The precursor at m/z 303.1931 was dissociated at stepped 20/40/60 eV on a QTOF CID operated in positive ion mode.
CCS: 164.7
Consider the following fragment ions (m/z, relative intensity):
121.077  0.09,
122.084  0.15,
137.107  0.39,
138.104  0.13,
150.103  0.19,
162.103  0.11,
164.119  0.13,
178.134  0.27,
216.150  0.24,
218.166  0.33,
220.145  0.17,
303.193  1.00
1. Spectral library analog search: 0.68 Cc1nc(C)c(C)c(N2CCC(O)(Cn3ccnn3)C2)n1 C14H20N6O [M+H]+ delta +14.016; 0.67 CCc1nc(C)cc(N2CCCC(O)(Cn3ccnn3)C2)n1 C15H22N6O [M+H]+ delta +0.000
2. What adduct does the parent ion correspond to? [M+H]+
3. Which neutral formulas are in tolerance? C17H25F3O (+0.2 ppm), C15H22N6O (+1.0 ppm), C15H27FN2OS (+10.0 ppm); 16 CHNOPSFCl formulas within 10 ppm
4. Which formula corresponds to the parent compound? C15H22N6O
5. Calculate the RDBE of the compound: 8
6. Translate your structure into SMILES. Cc1nc(C)c(C)c(N2CCCC(O)(Cn3ccnn3)C2)n1
